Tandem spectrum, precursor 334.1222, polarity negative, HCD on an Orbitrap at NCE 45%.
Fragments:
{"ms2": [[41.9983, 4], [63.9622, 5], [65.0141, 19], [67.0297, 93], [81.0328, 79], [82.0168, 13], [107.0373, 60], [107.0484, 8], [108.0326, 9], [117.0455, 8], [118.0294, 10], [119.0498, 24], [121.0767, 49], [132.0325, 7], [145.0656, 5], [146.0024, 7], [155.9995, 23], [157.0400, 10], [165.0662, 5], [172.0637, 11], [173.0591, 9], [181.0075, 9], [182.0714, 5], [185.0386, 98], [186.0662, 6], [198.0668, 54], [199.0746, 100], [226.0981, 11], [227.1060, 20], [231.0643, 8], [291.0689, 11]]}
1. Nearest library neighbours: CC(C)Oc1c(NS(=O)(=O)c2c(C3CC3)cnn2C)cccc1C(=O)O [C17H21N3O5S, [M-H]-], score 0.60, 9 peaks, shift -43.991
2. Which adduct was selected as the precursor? [M-H]-
3. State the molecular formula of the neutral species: C16H21N3O3S
4. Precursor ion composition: C16H20N3O3S-
5. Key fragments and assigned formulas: 185.0386 C7H9N2O2S-; 107.0373 C6H5NO-; 67.0297 C3H3N2-
6. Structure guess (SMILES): CC(C)Oc1ccccc1NS(=O)(=O)c1ccnn1C1CCC1
